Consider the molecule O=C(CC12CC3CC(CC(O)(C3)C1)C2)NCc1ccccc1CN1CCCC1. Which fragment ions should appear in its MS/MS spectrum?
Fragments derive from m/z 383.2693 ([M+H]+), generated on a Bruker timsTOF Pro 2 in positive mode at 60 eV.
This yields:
strong (>30%): 93.0702 [C7H9+] 105.0703 [C8H9+] 120.0811 [C8H10N+] 151.1122 [C10H15O+]
medium (5-30%): 77.0392 [C6H5+] 91.0546 [C7H7+] 95.0494 [C6H7O+] 107.0858 [C8H11+] 109.0652 [C7H9O+] 133.1014 [C10H13+] 174.1280 [C12H16N+]
weak (<5%): 79.0550 [C6H7+] 81.0704 [C6H9+] 118.0657 [C8H8N+]
CCS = 188.5
